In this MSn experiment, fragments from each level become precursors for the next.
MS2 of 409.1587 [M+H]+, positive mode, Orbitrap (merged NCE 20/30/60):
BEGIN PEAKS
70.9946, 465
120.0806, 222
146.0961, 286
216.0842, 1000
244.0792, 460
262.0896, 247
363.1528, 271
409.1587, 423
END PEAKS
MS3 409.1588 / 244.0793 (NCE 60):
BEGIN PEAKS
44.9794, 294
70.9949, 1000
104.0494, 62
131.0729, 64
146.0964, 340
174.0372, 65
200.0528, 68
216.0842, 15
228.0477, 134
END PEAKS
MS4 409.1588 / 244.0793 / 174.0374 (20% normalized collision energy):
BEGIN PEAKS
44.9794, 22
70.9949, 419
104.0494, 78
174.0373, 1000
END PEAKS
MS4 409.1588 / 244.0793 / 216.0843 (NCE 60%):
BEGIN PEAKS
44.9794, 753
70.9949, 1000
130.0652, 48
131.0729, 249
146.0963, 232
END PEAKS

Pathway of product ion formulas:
C23H25N2O3S+, minus C9H11NO2 gives C14H14NOS+, minus C4H6O gives C10H8NS+
C23H25N2O3S+, minus C9H11NO2 gives C14H14NOS+, minus CO gives C13H14NS+
Question: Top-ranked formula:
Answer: C23H24N2O3S
Question: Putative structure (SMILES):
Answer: c1(-c2nc(CC(=O)NC(Cc3ccccc3)C(=O)O)cs2)ccc(C(C)C)cc1
